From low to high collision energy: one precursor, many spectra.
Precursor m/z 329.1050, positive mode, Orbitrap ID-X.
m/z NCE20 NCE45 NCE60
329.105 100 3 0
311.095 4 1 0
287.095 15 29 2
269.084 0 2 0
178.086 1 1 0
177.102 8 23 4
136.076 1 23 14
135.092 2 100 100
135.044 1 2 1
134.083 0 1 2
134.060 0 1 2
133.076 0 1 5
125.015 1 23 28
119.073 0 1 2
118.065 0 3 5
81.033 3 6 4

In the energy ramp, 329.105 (C18H18ClN2O2+) starts as the base peak and 135.092 (C8H11N2+) ends as it.
Q: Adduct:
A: [M+H]+
Q: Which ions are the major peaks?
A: 287.095 C16H16ClN2O+, 177.102 C10H13N2O+, 136.076 C8H10NO+, 135.092 C8H11N2+, 125.015 C7H6Cl+
Q: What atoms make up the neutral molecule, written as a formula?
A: C18H17ClN2O2
Q: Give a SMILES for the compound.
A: CC(=O)N1CCc2ccc(NC(=O)Cc3ccc(Cl)cc3)cc21
